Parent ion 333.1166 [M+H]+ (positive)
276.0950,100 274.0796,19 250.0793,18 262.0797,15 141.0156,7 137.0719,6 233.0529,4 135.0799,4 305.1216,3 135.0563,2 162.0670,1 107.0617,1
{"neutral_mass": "332.1085", "formula": "C16H14F2N4O2", "groups": "amide, lactam, benzene ring, pyridine, piperazine, aryl fluoride", "smiles": "n1cc(NC(=O)c2cc(F)ccc2F)ccc1N1CCNC(=O)C1", "instrument": "Bruker timsTOF Pro 2", "collision_energy": "40 eV", "ccs": "181.2"}
